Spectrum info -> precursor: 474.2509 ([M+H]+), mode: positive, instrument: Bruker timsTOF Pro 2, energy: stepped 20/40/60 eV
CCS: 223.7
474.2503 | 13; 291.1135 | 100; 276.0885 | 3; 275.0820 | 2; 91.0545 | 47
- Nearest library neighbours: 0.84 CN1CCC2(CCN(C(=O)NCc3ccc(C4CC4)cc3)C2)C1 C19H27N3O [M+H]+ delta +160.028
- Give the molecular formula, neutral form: C27H31N5O3
- MS2 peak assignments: 291.1135 C18H15N2O2+, 91.0545 C7H7+
- Loss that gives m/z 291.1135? C9H17N3O
- Enter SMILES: COc1ccccc1-c1nn(Cc2ccccc2)cc1C(=O)N1CCN(CC(=O)NC2CC2)CC1
